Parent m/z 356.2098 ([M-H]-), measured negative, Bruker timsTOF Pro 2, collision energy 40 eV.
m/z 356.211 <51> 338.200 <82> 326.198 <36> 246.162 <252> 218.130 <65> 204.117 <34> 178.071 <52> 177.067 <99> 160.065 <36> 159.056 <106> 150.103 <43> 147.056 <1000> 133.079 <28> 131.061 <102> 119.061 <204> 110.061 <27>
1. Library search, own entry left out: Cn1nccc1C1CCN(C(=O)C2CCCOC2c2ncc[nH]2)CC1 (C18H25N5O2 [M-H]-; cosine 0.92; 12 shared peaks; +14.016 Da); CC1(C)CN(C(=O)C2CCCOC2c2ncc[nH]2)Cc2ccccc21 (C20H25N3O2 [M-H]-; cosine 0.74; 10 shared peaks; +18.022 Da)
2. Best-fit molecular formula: C19H27N5O2
3. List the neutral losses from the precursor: H2O (water) to 338.200
4. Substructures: amide; piperidine; imidazole; pyrazole
5. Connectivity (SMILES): CCn1nccc1C1CCN(C(=O)C2CCCOC2c2ncc[nH]2)CC1
